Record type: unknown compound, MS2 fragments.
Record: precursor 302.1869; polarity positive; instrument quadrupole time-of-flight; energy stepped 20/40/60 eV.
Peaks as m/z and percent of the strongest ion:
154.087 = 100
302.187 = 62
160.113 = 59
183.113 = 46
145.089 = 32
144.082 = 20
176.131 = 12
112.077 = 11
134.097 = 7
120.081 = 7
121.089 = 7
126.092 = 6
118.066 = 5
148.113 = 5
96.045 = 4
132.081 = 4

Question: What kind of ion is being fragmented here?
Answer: [M+H]+
Question: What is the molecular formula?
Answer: C17H23N3O2
Question: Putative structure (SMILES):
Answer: CC1CN(C)c2ccccc2CN1C(=O)C1CCC(=O)NC1
